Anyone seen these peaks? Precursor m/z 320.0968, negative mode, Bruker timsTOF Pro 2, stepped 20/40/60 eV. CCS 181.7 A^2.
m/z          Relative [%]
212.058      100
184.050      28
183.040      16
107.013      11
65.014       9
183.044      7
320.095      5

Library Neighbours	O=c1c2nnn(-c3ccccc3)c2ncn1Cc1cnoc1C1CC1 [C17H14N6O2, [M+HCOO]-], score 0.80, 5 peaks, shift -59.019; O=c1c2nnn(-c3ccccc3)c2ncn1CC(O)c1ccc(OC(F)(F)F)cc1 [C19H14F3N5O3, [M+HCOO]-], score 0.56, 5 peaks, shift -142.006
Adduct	[M-H]-
Formula	C14H13F2N5O2
Fragments	212.058 C10H6N5O-
Smiles	CC(O)(Cn1cnc2c(nnn2-c2ccccc2)c1=O)C(F)F
